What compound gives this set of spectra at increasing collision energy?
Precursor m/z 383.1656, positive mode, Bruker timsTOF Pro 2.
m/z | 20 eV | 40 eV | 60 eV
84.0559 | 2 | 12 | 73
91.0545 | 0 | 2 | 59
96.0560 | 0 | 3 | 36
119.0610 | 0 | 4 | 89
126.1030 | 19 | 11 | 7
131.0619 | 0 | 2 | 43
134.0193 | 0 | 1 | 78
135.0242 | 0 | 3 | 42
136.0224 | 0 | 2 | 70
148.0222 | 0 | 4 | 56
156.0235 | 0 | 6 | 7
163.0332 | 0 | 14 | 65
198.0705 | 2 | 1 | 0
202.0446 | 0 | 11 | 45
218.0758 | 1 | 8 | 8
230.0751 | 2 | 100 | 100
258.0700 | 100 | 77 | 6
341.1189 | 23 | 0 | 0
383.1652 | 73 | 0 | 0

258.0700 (C13H12N3OS+) dominates at low energy and 230.0751 (C12H12N3S+) at high energy.
{"adduct": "[M+H]+", "fragments": "341.1189 C16H17N6OS+; 258.0700 C13H12N3OS+; 230.0751 C12H12N3S+; 202.0446 C10H8N3S+; 126.1030 C6H12N3+; 96.0560 C4H6N3+; 84.0559 C3H6N3+", "formula": "C19H22N6OS", "smiles": "CC(C)n1nccc1NC(=O)CSc1nc(C2CC2)n(-c2ccccc2)n1"}
